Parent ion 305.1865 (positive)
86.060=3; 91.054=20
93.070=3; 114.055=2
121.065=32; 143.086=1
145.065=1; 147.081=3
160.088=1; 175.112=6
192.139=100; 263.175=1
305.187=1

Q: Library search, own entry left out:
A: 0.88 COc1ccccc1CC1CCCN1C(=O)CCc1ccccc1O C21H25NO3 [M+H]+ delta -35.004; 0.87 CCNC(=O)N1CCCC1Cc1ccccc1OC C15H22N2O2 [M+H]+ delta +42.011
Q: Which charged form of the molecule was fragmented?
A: [M+H]+
Q: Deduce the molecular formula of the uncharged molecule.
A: C17H24N2O3
Q: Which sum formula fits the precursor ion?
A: C17H25N2O3+
Q: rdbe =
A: 7
Q: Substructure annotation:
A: amide, methoxy, benzene ring, pyrrolidine
Q: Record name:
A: N-(1-{2-[(2-methoxyphenyl)methyl]pyrrolidin-1-yl}-1-oxopropan-2-yl)acetamide
Q: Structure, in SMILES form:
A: C1CCN(C(=O)C(C)NC(C)=O)C1Cc1ccccc1OC
Q: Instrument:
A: Bruker timsTOF Pro 2
Q: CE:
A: 20/40/60 eV combined
Q: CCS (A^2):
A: 164.1
